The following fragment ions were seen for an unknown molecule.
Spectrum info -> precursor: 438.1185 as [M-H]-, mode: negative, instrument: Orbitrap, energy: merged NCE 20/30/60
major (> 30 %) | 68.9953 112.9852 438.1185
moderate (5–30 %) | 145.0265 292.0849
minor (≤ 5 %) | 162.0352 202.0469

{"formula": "C21H21ClF3N3O2", "smiles": "O=C(CNC(=O)c1cccc(C(F)(F)F)c1)NC1CCN(Cc2ccc(Cl)cc2)C1", "name": "CCR2 antagonist 4"}
